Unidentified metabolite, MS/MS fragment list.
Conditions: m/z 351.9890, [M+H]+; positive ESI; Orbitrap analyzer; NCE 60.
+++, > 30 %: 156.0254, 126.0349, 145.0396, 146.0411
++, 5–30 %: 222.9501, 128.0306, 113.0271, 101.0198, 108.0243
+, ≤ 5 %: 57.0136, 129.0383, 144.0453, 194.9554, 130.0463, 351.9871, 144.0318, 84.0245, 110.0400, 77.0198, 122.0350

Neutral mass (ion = [M+H]+): 351.9890 - 1.0073 = 350.9817 Da.
The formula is C14H8BrF2N3O (-0.4 ppm, RDBE 11).
Which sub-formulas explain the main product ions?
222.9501 C8H4BrN2O+, loss of C6H5F2N
156.0254 C7H4F2NO+, loss of C7H5BrN2
145.0396 C8H5N2O+, loss of C6H4BrF2N
129.0383 C6H5F2N+, loss of C8H4BrN2O
108.0243 C6H3FN+, loss of C8H6BrFN2O
Annotated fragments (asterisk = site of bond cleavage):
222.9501 *C(=O)c1c[nH]c2ncc(Br)cc12
156.0254 *C(=O)c1c(F)ccc(N)c1F
145.0396 *C(=O)c1c[nH]c2ncc(*)cc12
129.0383 *c1c(F)ccc(N)c1F
The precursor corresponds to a C14H8BrF2N3O species with structure Nc1ccc(F)c(C(=O)c2c[nH]c3ncc(Br)cc23)c1F.
